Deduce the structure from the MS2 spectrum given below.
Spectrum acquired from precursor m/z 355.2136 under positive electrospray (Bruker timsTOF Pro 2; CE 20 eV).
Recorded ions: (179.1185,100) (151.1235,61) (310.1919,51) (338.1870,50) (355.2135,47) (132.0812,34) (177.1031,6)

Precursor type [M+H]+; M(neutral) = 355.2136 - 1.0073 = 354.2063 Da.
Within 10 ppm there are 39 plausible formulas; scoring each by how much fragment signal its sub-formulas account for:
C17H27FN4O3 -1.1 ppm, 67%
C20H26N4O2 +2.1 ppm, 100%
C15H27ClN8 +4.5 ppm, 83%
Alternative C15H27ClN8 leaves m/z 310.1919 unexplained; C20H26N4O2 annotates it as C19H24N3O+.
Given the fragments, C20H26N4O2 is the most plausible formula (+2.1 ppm; RDBE 10).
So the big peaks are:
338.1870 C20H24N3O2+, loss of ammonia (H3N)
310.1919 C19H24N3O+, loss of formamide (or NH3 + CO) (CH3NO)
179.1185 C10H15N2O+, loss of C10H12N2O
177.1031 C10H13N2O+, loss of C10H14N2O
151.1235 C9H15N2+, loss of C11H12N2O2
132.0812 C9H10N+, loss of C11H17N3O2
Substructures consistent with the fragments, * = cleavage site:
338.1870 *C(=O)C1Cc2ccccc2CN1C(=O)Cc1c(CC)nn(C)c1CC
310.1919 *C1Cc2ccccc2CN1C(=O)Cc1c(CC)nn(C)c1CC
179.1185 *C(=O)Cc1c(CC)nn(C)c1CC
151.1235 *Cc1c(CC)nn(C)c1CC
We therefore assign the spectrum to Cn1nc(CC)c(CC(=O)N2Cc3ccccc3CC2C(N)=O)c1CC, a compound of formula C20H26N4O2.
